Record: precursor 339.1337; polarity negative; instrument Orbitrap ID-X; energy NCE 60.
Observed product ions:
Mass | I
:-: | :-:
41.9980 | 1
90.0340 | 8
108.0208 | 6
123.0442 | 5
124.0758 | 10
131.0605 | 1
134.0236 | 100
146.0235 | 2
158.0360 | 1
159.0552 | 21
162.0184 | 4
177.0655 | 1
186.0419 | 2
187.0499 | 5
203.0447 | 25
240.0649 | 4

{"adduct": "[M-H]-", "formula": "C19H20N2O4", "smiles": "CCOc1ccc(-c2n[nH]c(C)c2Oc2cccc(OC)c2)c(O)c1"}
